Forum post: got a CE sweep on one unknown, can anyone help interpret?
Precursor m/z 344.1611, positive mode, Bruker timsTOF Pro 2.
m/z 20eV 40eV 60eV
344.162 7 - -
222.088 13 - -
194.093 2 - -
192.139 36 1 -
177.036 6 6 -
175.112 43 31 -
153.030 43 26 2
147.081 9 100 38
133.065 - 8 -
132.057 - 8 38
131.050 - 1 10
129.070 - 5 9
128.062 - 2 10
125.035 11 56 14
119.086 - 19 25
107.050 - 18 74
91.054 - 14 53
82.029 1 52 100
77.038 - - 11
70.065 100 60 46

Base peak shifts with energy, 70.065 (C4H8N+) first, then 82.029 (C4H4NO+) at the top of the ramp.
Q: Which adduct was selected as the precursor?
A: [M+H]+
Q: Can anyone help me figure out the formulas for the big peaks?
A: 222.088 C10H12N3O3+; 192.139 C12H18NO+; 175.112 C12H15O+; 153.030 C6H5N2O3+; 147.081 C10H11O+; 125.035 C5H5N2O2+; 119.086 C9H11+; 107.050 C7H7O+
Q: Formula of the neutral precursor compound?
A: C18H21N3O4
Q: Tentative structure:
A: CCOc1ccc(C2CCCN2C(=O)Cn2ccc(=O)[nH]c2=O)cc1
Q: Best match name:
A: 1-{2-[2-(4-ethoxyphenyl)pyrrolidin-1-yl]-2-oxoethyl}-1,2,3,4-tetrahydropyrimidine-2,4-dione
